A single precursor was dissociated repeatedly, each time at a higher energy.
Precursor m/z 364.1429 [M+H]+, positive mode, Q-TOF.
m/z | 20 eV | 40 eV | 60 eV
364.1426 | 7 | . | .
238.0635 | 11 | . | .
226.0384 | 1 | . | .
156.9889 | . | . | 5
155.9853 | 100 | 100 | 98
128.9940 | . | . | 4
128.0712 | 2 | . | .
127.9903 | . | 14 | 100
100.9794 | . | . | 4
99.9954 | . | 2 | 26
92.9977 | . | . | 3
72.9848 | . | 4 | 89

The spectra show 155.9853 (C6H3ClNO2+) as the strongest signal at low energy, with 127.9903 (C5H3ClNO+) taking its place at high energy.
Question: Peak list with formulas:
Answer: 238.0635 C12H13ClNO2+; 155.9853 C6H3ClNO2+; 127.9903 C5H3ClNO+; 99.9954 C4H3ClN+
Question: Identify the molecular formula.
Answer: C18H22ClN3O3
Question: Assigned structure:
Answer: CCc1onc(C)c1NC(=O)c1cnc(OC2CCCCC2)c(Cl)c1
